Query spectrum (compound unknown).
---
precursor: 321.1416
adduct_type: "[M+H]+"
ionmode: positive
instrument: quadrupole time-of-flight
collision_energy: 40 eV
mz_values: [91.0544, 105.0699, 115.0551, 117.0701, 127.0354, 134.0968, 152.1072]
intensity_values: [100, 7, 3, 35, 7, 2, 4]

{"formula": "C17H18F2N2O2", "smiles": "O=C(NCc1cc(F)ccc1F)NC(CO)Cc1ccccc1"}
